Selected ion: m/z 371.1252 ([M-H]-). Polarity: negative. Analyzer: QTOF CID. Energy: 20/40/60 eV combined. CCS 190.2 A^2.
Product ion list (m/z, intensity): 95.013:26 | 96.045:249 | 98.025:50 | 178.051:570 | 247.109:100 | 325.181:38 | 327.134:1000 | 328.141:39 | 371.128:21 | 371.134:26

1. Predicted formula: C19H20N2O6
2. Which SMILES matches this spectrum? C(=O)(NCc1ccc(C(=O)O)o1)C1CC(=O)N(Cc2ccc(OC)cc2)C1
